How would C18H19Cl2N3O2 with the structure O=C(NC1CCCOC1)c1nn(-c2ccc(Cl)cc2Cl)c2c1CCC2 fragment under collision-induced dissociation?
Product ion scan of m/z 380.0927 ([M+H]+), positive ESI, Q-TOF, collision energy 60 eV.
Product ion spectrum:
strong (>30%): 184.980 279.010 [C13H9Cl2N2O+]
medium (5-30%): 144.961 [C6H3Cl2+] 171.972 202.042 [C12H9ClN+] 215.037 [C12H8ClN2+] 216.045 222.983 [C10H5Cl2N2+] 243.032 [C13H8ClN2O+] 251.014 [C12H9Cl2N2+] 278.025 [C13H10Cl2N3+]
Ion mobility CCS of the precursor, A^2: 192.4
